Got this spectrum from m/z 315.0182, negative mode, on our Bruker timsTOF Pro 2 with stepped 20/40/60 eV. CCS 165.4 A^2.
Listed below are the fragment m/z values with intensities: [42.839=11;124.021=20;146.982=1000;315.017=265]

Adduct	[M-H]-
Candidate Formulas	C10H12ClF3N2O2S (-1.7 ppm), C13H11ClF2N2OS (+1.9 ppm), C8H14ClFN4O2S2 (+7.6 ppm); 89 CHNOPSFCl formulas within 10 ppm
Formula	C13H11ClF2N2OS
Fragments	146.982 C6H2ClF2-
Smiles	CC(C)(NC(=O)c1ccc(F)c(Cl)c1F)c1nccs1
Name	3-chloro-2,4-difluoro-N-[2-(1,3-thiazol-2-yl)propan-2-yl]benzamide
